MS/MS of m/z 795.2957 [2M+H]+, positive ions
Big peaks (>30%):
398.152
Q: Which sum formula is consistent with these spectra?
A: C21H20FN3O4
Q: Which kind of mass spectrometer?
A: Bruker timsTOF Pro 2
Q: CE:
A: 20 eV
Q: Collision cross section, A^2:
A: 280.8
